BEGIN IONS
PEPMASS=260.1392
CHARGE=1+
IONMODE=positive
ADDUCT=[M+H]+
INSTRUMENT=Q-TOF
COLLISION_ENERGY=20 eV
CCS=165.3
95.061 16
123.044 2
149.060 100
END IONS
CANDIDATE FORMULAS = C14H17N3O2 (-0.6 ppm), C6H19ClFN7O (-1.7 ppm), C9H20F3N3S (-4.2 ppm), C9H17F4N3O (+4.4 ppm); 14 CHNOPSFCl formulas within 10 ppm
FORMULA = C14H17N3O2
SMILES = Cn1cc(CNCc2ccc3c(c2)OCCO3)cn1
